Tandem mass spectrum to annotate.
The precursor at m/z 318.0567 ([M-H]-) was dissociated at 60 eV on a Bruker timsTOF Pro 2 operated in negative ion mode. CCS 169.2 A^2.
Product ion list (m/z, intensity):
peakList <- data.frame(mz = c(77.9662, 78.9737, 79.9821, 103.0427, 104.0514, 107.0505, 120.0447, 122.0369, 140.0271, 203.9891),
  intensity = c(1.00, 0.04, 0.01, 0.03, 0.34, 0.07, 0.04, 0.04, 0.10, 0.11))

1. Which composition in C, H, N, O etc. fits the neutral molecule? C13H18ClNO4S
2. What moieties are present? carboxylic acid, sulfonamide, benzene ring, aryl chloride
3. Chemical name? (2S)-2-(2-chloro-3-methylbenzenesulfonamido)-4-methylpentanoic acid
4. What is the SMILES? Cc1cccc(S(=O)(=O)NC(CC(C)C)C(=O)O)c1Cl
